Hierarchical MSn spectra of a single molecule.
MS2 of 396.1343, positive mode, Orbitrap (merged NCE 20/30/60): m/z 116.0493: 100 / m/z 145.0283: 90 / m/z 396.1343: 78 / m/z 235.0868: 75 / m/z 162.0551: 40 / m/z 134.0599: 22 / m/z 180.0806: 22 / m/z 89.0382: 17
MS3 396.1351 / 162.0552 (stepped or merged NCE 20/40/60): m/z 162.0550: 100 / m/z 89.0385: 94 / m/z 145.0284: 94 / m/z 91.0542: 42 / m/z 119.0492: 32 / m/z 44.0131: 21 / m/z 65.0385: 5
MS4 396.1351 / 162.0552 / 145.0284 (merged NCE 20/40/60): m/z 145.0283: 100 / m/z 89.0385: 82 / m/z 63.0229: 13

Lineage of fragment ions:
C24H18N3O3+, minus C15H10N2O gives C9H8NO2+, minus H3N gives C9H5O2+
- Which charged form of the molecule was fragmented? [M+H]+
- Predicted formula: C24H17N3O3
- Annotation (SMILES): N#Cc1ccccc1COc1ccc(C=NNC(=O)c2cc3ccccc3o2)cc1
